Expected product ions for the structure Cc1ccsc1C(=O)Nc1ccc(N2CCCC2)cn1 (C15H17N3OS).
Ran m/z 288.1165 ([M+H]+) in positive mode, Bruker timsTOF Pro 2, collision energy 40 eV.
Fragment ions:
119.063 [8.0]
120.081 [11.5]
125.006 [100.0] = C6H5OS+
130.066 [8.5] = C9H8N+
147.092 [96.5] = C9H11N2+
162.103 [13.1] = C9H12N3+
190.098 [9.8] = C10H12N3O+
270.107 [22.8] = C15H16N3S+
